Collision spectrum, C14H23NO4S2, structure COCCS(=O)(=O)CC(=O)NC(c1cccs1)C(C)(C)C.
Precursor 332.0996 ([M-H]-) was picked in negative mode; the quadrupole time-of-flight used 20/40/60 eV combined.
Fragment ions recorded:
```text
63.963 187
78.987 962
105.002 419
137.028 332
210.092 32
210.097 29
300.070 30
332.100 999
```
CCS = 176.0
